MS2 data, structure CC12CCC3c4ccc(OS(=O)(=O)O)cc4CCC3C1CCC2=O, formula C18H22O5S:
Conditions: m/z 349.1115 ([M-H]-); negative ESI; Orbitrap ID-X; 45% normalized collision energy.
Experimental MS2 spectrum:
79.9571 : 238
80.9649 : 73
269.1534 : 999
349.1093 : 194
